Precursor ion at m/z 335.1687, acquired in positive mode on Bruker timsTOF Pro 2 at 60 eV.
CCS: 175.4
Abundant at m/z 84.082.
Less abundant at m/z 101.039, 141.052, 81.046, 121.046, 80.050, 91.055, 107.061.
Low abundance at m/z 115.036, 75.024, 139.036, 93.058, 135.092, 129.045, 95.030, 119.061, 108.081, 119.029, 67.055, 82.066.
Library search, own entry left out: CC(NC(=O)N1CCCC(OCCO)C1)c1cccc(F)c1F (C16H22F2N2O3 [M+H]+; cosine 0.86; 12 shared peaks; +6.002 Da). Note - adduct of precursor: [M+H]+. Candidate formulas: C16H27FO4S (0.0 ppm), C17H20F2N4O (+2.7 ppm), C16H25ClF2N2O (-2.8 ppm), C12H20F6N4 (+6.6 ppm), C16H30O3S2 (-6.6 ppm); 37 CHNOPSFCl formulas within 10 ppm. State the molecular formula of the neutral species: C17H20F2N4O. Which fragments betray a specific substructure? 84.082 = tetrahydropyridinium (piperidine type). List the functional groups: urea; benzene ring; piperidine; pyrazole; aryl fluoride. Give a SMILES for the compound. CC(NC(=O)N1CCCCC1c1cn[nH]c1)c1cccc(F)c1F.
